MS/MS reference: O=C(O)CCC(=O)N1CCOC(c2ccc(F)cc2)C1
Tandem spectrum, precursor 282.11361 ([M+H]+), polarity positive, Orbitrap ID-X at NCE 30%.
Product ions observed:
strong (>30%): 98.05986 126.05478 182.09764 264.10327
medium (5-30%): 44.04942 72.04420 101.02315 164.08704 236.10872
